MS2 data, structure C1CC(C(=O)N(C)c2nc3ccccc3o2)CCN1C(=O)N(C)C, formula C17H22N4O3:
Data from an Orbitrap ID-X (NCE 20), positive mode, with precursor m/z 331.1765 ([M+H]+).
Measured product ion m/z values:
S [30-100%] at m/z 183.113 / 286.119.
M [5-30%] at m/z 72.044 / 149.071 / 155.118.
W [0-5%] at m/z 110.060 / 331.177.
